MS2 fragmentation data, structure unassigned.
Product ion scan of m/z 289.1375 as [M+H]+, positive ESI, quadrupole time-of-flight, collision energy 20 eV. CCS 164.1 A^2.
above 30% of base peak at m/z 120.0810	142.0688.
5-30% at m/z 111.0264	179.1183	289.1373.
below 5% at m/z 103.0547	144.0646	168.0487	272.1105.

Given [M+H]+, one obtains M = 289.1375 - 1.0073 = 288.1302 Da.
Elemental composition C16H20N2OS (+2.0 ppm, RDBE 8), picked from 30 formulas within 10 ppm.
Fragment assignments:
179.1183 C10H15N2O+, loss of C6H6S
142.0688 C7H12NS+, loss of C9H9NO
120.0810 C8H10N+, loss of C8H11NOS; phenylalanine immonium
111.0264 C6H7S+, loss of C10H14N2O
Explained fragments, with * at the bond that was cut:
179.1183 *N(C)C(=O)C(N)Cc1ccccc1
142.0688 *N(C)CCc1cccs1
120.0810 *C(N)Cc1ccccc1
111.0264 *CCc1cccs1
Structure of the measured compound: 2-amino-N-methyl-3-phenyl-N-[2-(thiophen-2-yl)ethyl]propanamide, C16H20N2OS, CN(CCc1cccs1)C(=O)C(N)Cc1ccccc1.
Why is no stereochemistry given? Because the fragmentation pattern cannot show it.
